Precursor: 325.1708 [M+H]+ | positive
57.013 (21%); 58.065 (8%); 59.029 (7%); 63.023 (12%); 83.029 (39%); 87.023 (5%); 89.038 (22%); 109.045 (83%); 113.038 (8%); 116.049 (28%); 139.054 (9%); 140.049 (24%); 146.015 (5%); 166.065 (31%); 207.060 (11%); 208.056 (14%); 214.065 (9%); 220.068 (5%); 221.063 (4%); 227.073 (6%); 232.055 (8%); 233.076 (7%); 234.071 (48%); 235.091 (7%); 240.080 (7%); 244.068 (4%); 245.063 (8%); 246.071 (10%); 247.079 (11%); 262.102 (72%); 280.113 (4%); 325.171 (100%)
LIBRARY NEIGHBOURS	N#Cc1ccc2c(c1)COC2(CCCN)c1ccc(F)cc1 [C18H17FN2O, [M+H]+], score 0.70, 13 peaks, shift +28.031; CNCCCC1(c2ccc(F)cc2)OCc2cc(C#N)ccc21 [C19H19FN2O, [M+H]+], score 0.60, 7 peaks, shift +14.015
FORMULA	C20H21FN2O
FRAGMENTS	262.102 C18H13FN+; 234.071 C16H9FN+; 109.045 C7H6F+
CLASS	Benzene and substituted derivatives / Phenylbutylamines
SMILES	CN(C)CCCC1(c2ccc(F)cc2)OCc2cc(C#N)ccc21
NAME	Escitalopram
INSTRUMENT	Orbitrap ID-X, MSn scans merged into one pseudo-MS2
COLLISION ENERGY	NCE 20/30/40/60 merged
